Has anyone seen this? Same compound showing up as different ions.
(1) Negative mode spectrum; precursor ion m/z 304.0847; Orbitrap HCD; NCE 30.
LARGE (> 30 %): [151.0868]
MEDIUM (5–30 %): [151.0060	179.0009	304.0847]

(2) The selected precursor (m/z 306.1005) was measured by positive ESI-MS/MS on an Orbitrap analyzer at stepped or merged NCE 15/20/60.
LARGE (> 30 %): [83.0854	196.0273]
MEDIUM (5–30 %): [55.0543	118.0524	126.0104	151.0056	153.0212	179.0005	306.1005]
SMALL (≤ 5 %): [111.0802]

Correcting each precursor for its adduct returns 305.0920 from 304.0847 as [M-H]-, 305.0932 from 306.1005 as [M+H]+.
{"formula": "C15H16ClN3O2", "fragments": "from the [M-H]- precursor, 179.0009 C8H4ClN2O-", "name": "N-[5-(2-chlorophenyl)-1,3,4-oxadiazol-2-yl]cyclohexanecarboxamide", "smiles": "O=C(Nc1nnc(-c2ccccc2Cl)o1)C1CCCCC1"}
